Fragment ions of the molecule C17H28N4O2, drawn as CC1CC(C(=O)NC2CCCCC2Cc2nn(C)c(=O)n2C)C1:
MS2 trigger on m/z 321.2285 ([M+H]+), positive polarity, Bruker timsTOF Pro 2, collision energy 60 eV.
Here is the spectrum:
[
69.045 (4)
79.054 (6) [C6H7+]
81.070 (13) [C6H9+]
126.067 (100) [C5H8N3O+]
128.083 (3) [C5H10N3O+]
140.082 (4) [C6H10N3O+]
180.114 (4) [C9H14N3O+]
208.145 (9) [C11H18N3O+]
]
